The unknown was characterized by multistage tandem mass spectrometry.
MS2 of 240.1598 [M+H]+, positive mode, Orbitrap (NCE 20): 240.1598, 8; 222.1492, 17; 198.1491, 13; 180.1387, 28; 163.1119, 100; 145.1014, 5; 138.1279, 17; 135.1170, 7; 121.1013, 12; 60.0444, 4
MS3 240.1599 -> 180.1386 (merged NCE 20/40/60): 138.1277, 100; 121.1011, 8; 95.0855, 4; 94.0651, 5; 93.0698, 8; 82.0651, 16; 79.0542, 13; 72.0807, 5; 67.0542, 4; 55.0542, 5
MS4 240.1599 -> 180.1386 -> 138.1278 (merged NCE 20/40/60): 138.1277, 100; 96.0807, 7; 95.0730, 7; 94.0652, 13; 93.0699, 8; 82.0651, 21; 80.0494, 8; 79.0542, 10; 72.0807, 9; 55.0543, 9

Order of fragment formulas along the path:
C13H22NO3+ -(C2H4O2)-> C11H18NO+ -(C2H2O)-> C9H16N+
FORMULA: C13H21NO3
CLASS: Carboxylic acids and derivatives / Amino acids, peptides, and analogues
SMILES: CCCC=CC=CCC(CC(=O)O)NC(C)=O
NAME: (5E,7E)-3-acetamidoundeca-5,7-dienoic acid
